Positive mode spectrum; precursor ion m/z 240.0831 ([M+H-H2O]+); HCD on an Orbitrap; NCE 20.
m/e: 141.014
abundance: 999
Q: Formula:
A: C12H13F2NO3
Q: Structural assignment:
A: O=C(O)CCCCNC(=O)c1cc(F)ccc1F
